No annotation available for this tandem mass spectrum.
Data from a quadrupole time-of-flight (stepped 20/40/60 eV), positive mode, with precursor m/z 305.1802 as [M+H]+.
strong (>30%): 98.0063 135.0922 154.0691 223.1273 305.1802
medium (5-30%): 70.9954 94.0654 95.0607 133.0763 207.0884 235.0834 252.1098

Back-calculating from [M+H]+, 305.1802 - 1.0073 yields a neutral mass of 304.1729 Da.
Formula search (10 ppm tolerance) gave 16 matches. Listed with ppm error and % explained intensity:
C13H25FN4OS -1.3 ppm, 86%
C16H24N4S +2.5 ppm, 87%
C15H29ClN2S -3.5 ppm, 52%
C13H28N4S2 -8.6 ppm, 52%
Equal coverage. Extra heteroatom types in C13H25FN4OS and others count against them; C16H24N4S stands (+2.5 ppm, RDBE 7).
Product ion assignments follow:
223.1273 C12H19N2S+, loss of C4H6N2
154.0691 C8H12NS+, loss of C8H13N3
135.0922 C8H11N2+, loss of C8H14N2S
133.0763 C8H9N2+, loss of C8H16N2S
98.0063 C4H4NS+, loss of C12H21N3
95.0607 C5H7N2+, loss of C11H18N2S
94.0654 C6H8N+, loss of C10H17N3S
For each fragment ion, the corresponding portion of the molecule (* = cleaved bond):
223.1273 *C1CCCN1Cc1csc(C(C)(C)C)n1
154.0691 *Cc1csc(C(C)(C)C)n1
135.0922 *CCCC(*)c1cnn(C)c1
133.0763 *CCCC(*)c1cnn(C)c1
Match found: C16H24N4S / Cn1cc(C2CCCN2Cc2csc(C(C)(C)C)n2)cn1
